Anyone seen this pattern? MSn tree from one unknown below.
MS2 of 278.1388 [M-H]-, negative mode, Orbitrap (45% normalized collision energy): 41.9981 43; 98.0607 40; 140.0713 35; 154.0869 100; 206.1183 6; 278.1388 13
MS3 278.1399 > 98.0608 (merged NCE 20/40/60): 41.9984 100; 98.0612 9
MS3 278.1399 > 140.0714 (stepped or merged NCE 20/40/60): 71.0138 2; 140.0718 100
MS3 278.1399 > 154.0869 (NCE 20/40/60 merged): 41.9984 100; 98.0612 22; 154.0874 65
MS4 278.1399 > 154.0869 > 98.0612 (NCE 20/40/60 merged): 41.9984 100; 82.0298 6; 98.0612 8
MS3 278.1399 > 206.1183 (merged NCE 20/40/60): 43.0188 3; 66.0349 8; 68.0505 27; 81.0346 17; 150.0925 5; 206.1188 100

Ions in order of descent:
C15H20NO4- -(C10H12O3)-> C5H8NO-
C15H20NO4- -(C8H10O2)-> C7H10NO2-
C15H20NO4- -(C7H8O2)-> C8H12NO2- -(C3H4O)-> C5H8NO-
C15H20NO4- -(C3H4O2)-> C12H16NO2-
formula: C15H21NO4
smiles: O=C(NC1CC=CCC1C(=O)O)C1CCC2CC1CO2
